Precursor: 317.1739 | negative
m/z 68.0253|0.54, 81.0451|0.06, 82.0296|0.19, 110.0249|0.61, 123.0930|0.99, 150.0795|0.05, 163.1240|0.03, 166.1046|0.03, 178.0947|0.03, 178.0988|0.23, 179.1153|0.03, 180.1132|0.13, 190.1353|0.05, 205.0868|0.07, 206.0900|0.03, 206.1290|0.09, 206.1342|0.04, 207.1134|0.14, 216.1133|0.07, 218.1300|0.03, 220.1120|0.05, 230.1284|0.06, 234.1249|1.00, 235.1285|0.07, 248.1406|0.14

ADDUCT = [M-H]-
FORMULA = C15H22N6O2
FRAGMENTS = 234.1249 C12H16N3O2-, 123.0930 C7H11N2-, 110.0249 C5H4NO2-
SMILES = c1(C(=O)N2CCC(O)(Cn3ccnn3)C2)cc(C(C)(C)C)n[nH]1
NAME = 1-(3-tert-butyl-1H-pyrazole-5-carbonyl)-3-[(1H-1,2,3-triazol-1-yl)methyl]pyrrolidin-3-ol
INSTRUMENT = Bruker timsTOF Pro 2
COLLISION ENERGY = 40 eV
CCS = 179.1
